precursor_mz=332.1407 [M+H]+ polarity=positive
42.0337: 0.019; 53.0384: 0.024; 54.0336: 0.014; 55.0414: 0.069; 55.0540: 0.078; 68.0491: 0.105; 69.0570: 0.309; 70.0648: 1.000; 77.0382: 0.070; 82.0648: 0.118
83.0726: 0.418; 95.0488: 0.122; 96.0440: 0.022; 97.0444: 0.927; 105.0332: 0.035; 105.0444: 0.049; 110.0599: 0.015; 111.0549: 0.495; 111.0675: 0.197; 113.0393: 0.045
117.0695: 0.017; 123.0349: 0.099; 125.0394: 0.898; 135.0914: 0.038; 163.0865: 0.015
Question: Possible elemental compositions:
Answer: C17H18FN3O3 (+0.6 ppm), C13H22F4NO2P (+3.0 ppm), C14H25ClF3NS (-4.3 ppm); 28 CHNOPSFCl formulas within 5 ppm
Question: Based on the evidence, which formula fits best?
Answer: C17H18FN3O3
Question: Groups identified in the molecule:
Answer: amide; benzene ring; pyrrolidine; aryl fluoride
Question: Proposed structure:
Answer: N1(C(=O)COc2ccccc2F)CCC(Oc2ccc(C)nn2)C1
Question: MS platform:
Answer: Orbitrap ID-X
Question: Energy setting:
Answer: NCE 60
